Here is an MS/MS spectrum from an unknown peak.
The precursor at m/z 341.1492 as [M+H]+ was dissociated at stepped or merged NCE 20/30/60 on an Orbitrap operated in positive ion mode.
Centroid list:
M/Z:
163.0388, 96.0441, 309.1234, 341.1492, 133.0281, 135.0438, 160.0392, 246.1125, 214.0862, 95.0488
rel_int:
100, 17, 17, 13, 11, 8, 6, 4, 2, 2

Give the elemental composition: C19H20N2O4. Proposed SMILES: COC(=O)c1ccccc1C(=O)N1CCC(Oc2cccnc2)CC1.
